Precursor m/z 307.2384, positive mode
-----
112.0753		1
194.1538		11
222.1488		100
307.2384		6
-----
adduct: [M+H]+
neutral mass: 306.2307
formula: C18H30N2O2
fragments: 222.1488 C13H20NO2+; 194.1538 C12H20NO+
smiles: O=C(C1CCC(C(=O)N2CCCCC2)CC1)N1CCCCC1
instrument: Orbitrap ID-X
collision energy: NCE 30
